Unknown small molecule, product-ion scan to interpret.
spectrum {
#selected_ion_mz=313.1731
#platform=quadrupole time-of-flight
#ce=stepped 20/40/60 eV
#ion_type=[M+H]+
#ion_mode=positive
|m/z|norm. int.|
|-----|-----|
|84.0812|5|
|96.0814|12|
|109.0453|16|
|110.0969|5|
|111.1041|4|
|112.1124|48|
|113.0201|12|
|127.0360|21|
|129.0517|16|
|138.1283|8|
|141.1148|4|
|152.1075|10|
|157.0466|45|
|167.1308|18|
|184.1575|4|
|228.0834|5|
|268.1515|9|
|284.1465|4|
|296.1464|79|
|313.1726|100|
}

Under [M+H]+, neutral M equals 313.1731 - 1.0073 = 312.1658 Da.
Within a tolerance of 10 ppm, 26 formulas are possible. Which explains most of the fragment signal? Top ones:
C11H20N8O3 0.0 ppm, 91%
C16H22F2N2O2 +2.8 ppm, 100%
C10H24N4O7 +4.2 ppm, 74%
The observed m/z 109.0453 matches C7H6F+, which is contained in C16H22F2N2O2 and absent from C11H20N8O3.
C16H22F2N2O2 (+2.8 ppm, RDBE 6) gives the best fit to the product ions.
Explaining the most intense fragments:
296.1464 C16H20F2NO2+, loss of ammonia (H3N)
167.1308 C10H17NO+, loss of C6H6F2NO
157.0466 C8H7F2O+, loss of C8H16N2O
129.0517 C7H7F2+, loss of C9H16N2O2
127.0360 C7H5F2+, loss of C9H18N2O2
112.1124 C7H14N+, loss of C9H9F2NO2
109.0453 C7H6F+, loss of C9H17FN2O2; fluorobenzyl
Each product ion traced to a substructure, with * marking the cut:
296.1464 *C(C)C1CCCN(C(=O)C(C)Oc2ccc(F)c(F)c2)C1
167.1308 *C(C)C(=O)N1CCCC(C(*)C)C1
157.0466 *C(C)Oc1ccc(F)c(F)c1
Solution: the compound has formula C16H22F2N2O2 and SMILES Fc1cc(OC(C)C(=O)N2CCCC(C(C)N)C2)ccc1F.
